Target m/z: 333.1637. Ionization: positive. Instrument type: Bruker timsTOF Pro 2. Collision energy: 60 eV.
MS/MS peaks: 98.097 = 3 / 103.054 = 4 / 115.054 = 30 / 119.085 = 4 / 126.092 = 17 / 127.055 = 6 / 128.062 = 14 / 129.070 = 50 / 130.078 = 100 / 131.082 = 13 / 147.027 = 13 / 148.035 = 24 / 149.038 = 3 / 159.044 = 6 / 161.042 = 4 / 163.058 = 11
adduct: [M+H]+
neutral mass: 332.1558
precursor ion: C18H25N2O2S+
fragments: 130.078 C10H10+; 129.070 C10H9+; 115.054 C9H7+
formula: C18H24N2O2S
rdbe: 8
groups: amide, lactam, thioether, benzene ring
smiles: CCC(C(=O)NC1CCSc2ccc(C)cc21)N1CCCC1=O
